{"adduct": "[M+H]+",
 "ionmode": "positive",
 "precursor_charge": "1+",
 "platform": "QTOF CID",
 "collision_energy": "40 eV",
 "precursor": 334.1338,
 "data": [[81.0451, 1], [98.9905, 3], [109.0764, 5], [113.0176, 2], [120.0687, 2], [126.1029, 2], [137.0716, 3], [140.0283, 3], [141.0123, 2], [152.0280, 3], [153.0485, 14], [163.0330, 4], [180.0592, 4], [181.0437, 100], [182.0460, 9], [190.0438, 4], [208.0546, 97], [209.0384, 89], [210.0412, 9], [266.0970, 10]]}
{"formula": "C15H19N5O2S", "smiles": "CC(Cn1cccn1)NC(=O)Cc1csc(N2CCCC2=O)n1", "name": "2-[2-(2-oxopyrrolidin-1-yl)-1,3-thiazol-4-yl]-N-[1-(1H-pyrazol-1-yl)propan-2-yl]acetamide"}
